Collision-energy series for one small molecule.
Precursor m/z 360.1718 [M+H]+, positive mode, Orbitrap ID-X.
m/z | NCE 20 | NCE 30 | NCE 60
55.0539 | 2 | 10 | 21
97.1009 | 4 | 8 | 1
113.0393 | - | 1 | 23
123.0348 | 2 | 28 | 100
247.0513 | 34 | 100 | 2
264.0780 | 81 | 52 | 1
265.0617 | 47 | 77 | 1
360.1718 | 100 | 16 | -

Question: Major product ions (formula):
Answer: 265.0617 C15H9N2O3+, 264.0780 C12H11FN3O3+, 247.0513 C12H8FN2O3+, 55.0539 C4H7+
Question: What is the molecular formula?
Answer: C19H22FN3O3
Question: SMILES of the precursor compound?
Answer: COc1cc(=O)n(-c2ccc(F)cc2)nc1C(=O)NC1CCCCCC1
